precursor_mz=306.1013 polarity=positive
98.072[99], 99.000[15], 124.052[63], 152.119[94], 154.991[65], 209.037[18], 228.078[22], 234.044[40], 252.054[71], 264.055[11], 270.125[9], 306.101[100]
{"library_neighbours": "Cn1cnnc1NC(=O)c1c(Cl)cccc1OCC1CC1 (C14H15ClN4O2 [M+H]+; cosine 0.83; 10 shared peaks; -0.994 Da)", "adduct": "[M+H]+", "neutral_mass": "305.0931", "formula": "C15H16ClN3O2", "fragments": "252.054 C11H11ClN3O2+, 234.044 C11H9ClN3O+, 209.037 C11H10ClO2+, 154.991 C7H4ClO2+, 98.072 C4H8N3+", "name": "2-chloro-6-(cyclopropylmethoxy)-N-(1-methyl-1H-imidazol-2-yl)benzamide", "smiles": "Cn1ccnc1NC(=O)c1c(Cl)cccc1OCC1CC1", "instrument": "Bruker timsTOF Pro 2", "collision_energy": "20/40/60 eV combined", "ccs": "168.3"}
